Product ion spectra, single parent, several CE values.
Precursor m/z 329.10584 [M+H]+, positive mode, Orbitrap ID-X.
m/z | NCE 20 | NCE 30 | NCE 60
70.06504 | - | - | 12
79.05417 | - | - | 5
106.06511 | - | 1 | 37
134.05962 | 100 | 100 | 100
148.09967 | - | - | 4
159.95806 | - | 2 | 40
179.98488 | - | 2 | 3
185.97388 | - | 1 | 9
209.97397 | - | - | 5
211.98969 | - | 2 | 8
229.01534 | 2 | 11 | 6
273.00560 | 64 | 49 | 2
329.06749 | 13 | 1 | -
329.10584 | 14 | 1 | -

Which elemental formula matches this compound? C18H17ClN2O2. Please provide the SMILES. Cc1cc(N)ccc1C(=O)N1CCCC(=O)c2cc(Cl)ccc21.
